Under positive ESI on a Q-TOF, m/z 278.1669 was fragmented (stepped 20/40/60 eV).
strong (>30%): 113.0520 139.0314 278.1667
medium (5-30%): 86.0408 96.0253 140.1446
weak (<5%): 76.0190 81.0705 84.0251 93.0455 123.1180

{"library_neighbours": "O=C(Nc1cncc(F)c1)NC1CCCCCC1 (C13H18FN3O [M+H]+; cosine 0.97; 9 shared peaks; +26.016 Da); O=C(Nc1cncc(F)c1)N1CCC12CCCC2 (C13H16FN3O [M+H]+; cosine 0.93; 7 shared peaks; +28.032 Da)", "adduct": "[M+H]+", "neutral_mass": "277.1590", "candidate_formulas": "C17H24ClN (-0.4 ppm), C12H21F2N3O2 (-2.0 ppm), C15H20FN3O (+2.1 ppm), C15H23N3S (-5.9 ppm); 10 CHNOPSFCl formulas within 10 ppm", "formula": "C15H20FN3O", "precursor_ion": "C15H21FN3O+", "fragments": "140.1446 C9H18N+; 139.0314 C6H4FN2O+; 123.1180 C9H15+; 113.0520 C5H6FN2+; 96.0253 C5H3FN+", "rdbe": "7", "smiles": "C1(C2CC2)CCCC(NC(=O)Nc2cncc(F)c2)C1"}
